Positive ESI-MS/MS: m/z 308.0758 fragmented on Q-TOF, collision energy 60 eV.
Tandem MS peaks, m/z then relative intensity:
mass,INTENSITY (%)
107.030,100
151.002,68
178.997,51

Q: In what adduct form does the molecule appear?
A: [M+H]+
Q: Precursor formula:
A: C15H15FNO3S+
Q: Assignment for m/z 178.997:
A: C9H4FOS+
Q: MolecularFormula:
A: C15H14FNO3S
Q: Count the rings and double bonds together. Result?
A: 9
Q: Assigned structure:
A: O=C(O)C1CCCN(C(=O)c2cc3cc(F)ccc3s2)C1
